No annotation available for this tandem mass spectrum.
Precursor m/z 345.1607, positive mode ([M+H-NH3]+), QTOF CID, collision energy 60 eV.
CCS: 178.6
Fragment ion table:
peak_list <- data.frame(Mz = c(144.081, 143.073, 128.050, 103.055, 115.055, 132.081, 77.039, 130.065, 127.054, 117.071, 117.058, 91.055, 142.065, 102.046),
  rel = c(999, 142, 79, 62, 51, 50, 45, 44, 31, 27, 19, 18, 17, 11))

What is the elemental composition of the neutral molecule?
C22H23N3O2
Deduced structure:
Cn1cc(CCC(=O)N2Cc3ccccc3CC2C(N)=O)c2ccccc21
